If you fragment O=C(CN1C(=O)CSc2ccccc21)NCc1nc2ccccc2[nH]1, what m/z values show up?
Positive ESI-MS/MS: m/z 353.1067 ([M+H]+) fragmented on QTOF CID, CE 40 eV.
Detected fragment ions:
117.058|13 131.061|24 148.087|3 150.038|100 178.033|16
